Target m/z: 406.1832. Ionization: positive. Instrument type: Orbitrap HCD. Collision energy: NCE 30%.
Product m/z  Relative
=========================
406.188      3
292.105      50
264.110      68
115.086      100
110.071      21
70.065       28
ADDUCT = [M+H]+
CANDIDATE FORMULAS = C13H28FN3O10 (+0.1 ppm), C17H23N7O5 (-0.4 ppm), C17H31N3O4S2 (+0.8 ppm); 51 CHNOPSFCl formulas within 5 ppm
FORMULA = C17H23N7O5
FRAGMENTS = 292.105 C12H14N5O4+, 264.110 C11H14N5O3+, 115.086 C5H11N2O+, 110.071 C5H8N3+, 70.065 C4H8N+
DIAGNOSTIC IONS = 110.071 = histidine immonium; 70.065 = pyrrolinium (proline/pyrrolidine immonium)
NAME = Taltirelin
SMILES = C1CCN(C(=O)C(Cc2cnc[nH]2)NC(=O)C2CC(=O)N(C)C(=O)N2)C1C(N)=O
